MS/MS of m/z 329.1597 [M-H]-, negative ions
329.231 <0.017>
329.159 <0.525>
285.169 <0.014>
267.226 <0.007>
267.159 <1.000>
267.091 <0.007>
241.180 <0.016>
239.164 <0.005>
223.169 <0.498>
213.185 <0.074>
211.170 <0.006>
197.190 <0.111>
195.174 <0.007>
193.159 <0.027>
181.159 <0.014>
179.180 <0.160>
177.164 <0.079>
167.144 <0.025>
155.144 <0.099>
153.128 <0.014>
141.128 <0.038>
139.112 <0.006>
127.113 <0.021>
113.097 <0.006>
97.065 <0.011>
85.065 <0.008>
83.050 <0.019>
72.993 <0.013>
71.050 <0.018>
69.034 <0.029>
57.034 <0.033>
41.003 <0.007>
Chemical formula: C16H26O7. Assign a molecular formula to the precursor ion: C16H25O7-. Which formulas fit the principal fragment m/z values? 267.159 C15H23O4-; 223.169 C14H23O2-; 197.190 C13H25O-; 177.164 C13H21-; 155.144 C10H19O-. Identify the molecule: 4-decyl-3-hydroxy-5-oxooxolane-2,3-dicarboxylic acid. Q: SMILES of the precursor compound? CCCCCCCCCCC1C(=O)OC(C(=O)O)C1(O)C(=O)O. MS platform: Orbitrap ID-X. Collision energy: NCE 20.
